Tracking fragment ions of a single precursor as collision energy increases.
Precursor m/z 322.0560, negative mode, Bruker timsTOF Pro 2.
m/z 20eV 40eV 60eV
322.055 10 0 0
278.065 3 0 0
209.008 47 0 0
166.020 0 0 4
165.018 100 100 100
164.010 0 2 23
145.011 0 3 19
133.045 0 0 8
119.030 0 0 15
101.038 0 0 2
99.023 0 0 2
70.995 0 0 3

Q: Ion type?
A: [M-H]-
Q: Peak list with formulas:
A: 165.018 C9H6FS-; 164.010 C9H5FS-; 145.011 C9H5S-
Q: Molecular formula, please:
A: C15H14FNO4S
Q: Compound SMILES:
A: Cc1c(C(=O)N2CCOCC2C(=O)O)sc2cccc(F)c12
